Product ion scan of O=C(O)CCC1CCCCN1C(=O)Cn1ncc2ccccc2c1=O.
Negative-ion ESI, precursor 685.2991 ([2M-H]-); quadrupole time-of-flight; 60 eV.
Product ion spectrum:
strong (>30%): 156.103 185.035
medium (5-30%): 102.035 141.045 159.056 195.113 298.156 342.146
weak (<5%): 132.045 138.091 239.103 280.145
